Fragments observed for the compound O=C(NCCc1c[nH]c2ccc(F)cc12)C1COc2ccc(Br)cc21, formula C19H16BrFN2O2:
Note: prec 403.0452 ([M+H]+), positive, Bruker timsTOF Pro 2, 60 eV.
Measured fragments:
BEGIN PEAKS
168.965   2
162.072   100 "C10H9FN+"
161.064   29 "C10H8FN+"
146.042   8
145.045   8 "C10H6F+"
142.066   14 "C10H8N+"
136.058   4
135.061   19
135.048   7 "C8H6FN+"
133.045   6 "C9H6F+"
118.042   30 "C8H6O+"
115.055   35 "C9H7+"
109.045   6 "C7H6F+"
90.047   2 "C7H6+"
END PEAKS
CCS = 180.7
